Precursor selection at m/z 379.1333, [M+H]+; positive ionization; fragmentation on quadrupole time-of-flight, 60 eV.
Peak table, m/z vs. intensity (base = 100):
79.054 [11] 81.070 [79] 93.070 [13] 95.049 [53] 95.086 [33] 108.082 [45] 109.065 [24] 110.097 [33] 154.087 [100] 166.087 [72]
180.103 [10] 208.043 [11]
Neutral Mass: 378.1249
Precursor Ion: C18H23N2O5S+
Fragments: 166.087 C9H12NO2+, 154.087 C8H12NO2+, 108.082 C7H10N+, 95.049 C6H7O+, 81.070 C6H9+
Formula: C18H22N2O5S
Rdbe: 9
Groups: amide, imide, sulfone, benzene ring
Smiles: CS(=O)(=O)c1cccc(NC(=O)CCN2C(=O)C3CCCCC3C2=O)c1
